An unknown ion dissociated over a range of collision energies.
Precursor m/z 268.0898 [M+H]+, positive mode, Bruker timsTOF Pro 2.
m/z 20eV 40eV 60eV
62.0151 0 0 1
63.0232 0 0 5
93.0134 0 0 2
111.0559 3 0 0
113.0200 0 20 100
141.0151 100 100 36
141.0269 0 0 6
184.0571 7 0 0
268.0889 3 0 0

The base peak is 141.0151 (C7H3F2O+) when the collision energy is low and 113.0200 (C6H3F2+) when it is high.
Q: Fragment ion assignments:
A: 141.0151 C7H3F2O+; 113.0200 C6H3F2+
Q: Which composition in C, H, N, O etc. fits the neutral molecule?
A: C12H11F2N3O2
Q: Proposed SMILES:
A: Cc1noc(C(C)NC(=O)c2ccc(F)cc2F)n1
Q: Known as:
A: 2,4-difluoro-N-[1-(3-methyl-1,2,4-oxadiazol-5-yl)ethyl]benzamide
